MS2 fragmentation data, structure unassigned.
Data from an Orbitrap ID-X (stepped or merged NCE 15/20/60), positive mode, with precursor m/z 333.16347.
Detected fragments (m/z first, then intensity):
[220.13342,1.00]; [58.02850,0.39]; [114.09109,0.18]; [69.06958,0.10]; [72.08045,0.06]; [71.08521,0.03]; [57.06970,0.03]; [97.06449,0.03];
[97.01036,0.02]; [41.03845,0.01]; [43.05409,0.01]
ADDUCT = [M+H]+
NEUTRAL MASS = 332.1558
PRECURSOR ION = C18H25N2O2S+
FORMULA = C18H24N2O2S
SMILES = CC(C)(C)NC(=O)COc1ccc(CNCc2cccs2)cc1
